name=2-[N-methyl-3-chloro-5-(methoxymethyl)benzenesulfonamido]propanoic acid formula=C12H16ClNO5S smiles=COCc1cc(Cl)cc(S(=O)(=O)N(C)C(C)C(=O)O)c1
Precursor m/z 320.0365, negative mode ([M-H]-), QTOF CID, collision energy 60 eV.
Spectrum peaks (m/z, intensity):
abundant: 64.971 [HO2S-] 93.997 [CH4NO2S-] 190.016
less abundant: 65.039 94.009 135.046 135.059 140.004 155.027 [C8H8ClO-] 164.012 203.969 218.991 [C8H8ClO3S-] 228.019 304.024
low abundance: 91.981 [CH2NO2S-] 179.022 228.024 [C10H11ClNOS-] 252.018 266.021
CCS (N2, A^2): 167.2
